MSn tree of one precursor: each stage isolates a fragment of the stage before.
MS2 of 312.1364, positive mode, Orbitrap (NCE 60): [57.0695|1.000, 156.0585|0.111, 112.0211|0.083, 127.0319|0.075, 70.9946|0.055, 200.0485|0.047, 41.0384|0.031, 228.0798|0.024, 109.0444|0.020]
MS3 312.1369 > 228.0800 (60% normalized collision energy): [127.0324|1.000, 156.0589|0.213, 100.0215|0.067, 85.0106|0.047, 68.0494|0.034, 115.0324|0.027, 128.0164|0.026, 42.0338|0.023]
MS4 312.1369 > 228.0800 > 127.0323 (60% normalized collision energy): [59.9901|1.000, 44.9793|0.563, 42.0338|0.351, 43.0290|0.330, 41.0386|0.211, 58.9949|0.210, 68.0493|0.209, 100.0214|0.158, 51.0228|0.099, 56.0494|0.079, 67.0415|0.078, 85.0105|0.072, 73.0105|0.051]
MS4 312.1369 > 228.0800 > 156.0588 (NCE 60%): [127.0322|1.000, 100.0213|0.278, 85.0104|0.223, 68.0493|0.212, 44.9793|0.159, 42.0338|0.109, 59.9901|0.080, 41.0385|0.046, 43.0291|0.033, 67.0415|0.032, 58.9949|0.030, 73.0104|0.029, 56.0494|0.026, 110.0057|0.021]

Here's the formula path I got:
C14H22N3O3S+ -(C5H8O)-> C9H14N3O2S+ -(C4H7NO2)-> C5H7N2S+
C14H22N3O3S+ -(C5H8O)-> C9H14N3O2S+ -(C3H4O2)-> C6H10N3S+
Adduct: [M+H]+
Formula: C14H21N3O3S
Smiles: CCOC(=O)N1CCc2nc(NC(=O)C(C)(C)C)sc2C1
